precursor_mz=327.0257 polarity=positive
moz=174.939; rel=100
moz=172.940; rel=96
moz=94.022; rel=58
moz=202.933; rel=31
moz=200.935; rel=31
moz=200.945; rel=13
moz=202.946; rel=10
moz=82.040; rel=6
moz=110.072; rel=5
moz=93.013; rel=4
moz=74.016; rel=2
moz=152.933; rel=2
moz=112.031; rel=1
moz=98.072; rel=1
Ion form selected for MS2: [M+H]+
Which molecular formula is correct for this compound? C12H12BrFN4O
Compound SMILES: CCn1cnnc1CNC(=O)c1cc(F)ccc1Br
Instrument: Bruker timsTOF Pro 2
Energy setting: 60 eV
Collision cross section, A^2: 162.6
